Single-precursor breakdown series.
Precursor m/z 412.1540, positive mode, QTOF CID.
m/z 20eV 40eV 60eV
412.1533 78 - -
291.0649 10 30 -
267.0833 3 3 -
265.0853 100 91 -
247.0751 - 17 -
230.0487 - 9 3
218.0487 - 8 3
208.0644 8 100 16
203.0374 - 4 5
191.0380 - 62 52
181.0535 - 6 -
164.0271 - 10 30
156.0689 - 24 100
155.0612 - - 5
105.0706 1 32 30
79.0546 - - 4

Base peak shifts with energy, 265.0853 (C12H14ClN4O+) first, then 156.0689 (C10H8N2+) at the top of the ramp.
Question: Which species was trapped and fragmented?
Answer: [M+H]+
Question: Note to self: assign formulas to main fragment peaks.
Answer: 291.0649 C13H12ClN4O2+, 265.0853 C12H14ClN4O+, 208.0644 C10H11ClN3+, 191.0380 C10H8ClN2+, 164.0271 C9H7ClN+, 156.0689 C10H8N2+, 105.0706 C8H9+
Question: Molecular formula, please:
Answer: C21H22ClN5O2
Question: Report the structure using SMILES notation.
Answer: Cc1ccc(CNC(=O)NCC(=O)NCc2c(Cl)cccc2-n2ccnc2)cc1
